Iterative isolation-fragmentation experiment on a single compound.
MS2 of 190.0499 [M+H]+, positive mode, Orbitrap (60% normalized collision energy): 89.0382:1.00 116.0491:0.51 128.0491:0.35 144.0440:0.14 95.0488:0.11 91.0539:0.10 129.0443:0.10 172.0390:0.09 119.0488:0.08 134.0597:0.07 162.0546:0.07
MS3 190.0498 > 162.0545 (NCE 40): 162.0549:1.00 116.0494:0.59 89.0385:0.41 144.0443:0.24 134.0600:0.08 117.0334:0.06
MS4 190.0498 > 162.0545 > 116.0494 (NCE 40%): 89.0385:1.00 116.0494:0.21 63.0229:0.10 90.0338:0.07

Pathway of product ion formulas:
C10H8NO3+ -(CO)-> C9H8NO2+ -(CH2O2)-> C8H6N+
{"formula": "C10H7NO3", "smiles": "O=C(O)c1c[nH]c(=O)c2ccccc12"}
